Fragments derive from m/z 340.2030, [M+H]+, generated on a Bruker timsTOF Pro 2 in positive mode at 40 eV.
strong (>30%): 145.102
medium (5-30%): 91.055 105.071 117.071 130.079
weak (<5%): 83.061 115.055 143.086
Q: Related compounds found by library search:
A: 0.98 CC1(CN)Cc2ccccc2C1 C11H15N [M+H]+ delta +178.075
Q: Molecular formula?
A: C20H25N3O2
Q: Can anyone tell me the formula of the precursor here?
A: C20H26N3O2+
Q: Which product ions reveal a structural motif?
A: 91.055 = benzyl/tropylium
Q: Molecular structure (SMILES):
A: O=C(CCCc1nc(C2CC2)no1)NC1CCCCc2ccccc21
